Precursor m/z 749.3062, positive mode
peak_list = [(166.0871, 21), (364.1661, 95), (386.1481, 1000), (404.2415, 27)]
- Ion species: [2M+Na]+
- Formula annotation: C21H21N3O3
- Calculated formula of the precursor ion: C42H42N6NaO6+
- DBE: 13
- Annotation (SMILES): O=C(CN1C(=O)C2CCCCC2C1=O)Nc1ccc(-c2ccccc2)cn1
- What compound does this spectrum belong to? 2-(1,3-dioxo-octahydro-1H-isoindol-2-yl)-N-(5-phenylpyridin-2-yl)acetamide
- MS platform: Bruker timsTOF Pro 2
- Which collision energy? 20/40/60 eV combined
- CCS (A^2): 275.4
